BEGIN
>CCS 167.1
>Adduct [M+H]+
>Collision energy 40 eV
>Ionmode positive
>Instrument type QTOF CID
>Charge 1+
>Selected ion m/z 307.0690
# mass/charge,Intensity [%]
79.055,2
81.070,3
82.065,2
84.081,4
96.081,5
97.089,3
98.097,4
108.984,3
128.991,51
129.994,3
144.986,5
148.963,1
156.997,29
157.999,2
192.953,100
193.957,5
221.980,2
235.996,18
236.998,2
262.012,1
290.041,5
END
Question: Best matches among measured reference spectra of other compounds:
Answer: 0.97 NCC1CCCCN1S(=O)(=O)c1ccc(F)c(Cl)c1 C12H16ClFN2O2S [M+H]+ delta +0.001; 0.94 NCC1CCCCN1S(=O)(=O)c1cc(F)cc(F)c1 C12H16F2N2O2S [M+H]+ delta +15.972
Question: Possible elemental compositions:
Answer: C6H11F4N6O2P (0.0 ppm), C8H18O10S (-1.1 ppm), C12H16ClFN2O2S (+4.0 ppm), C15H12F2N2OS (-6.9 ppm), C13H11FN4O2S (+10.0 ppm); 78 CHNOPSFCl formulas within 10 ppm
Question: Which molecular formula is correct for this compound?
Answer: C12H16ClFN2O2S
Question: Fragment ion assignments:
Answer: 235.996 C8H8ClFNO2S+, 192.953 C6H3ClFO2S+, 128.991 C6H3ClF+
Question: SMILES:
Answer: NCC1CCCCN1S(=O)(=O)c1cccc(Cl)c1F
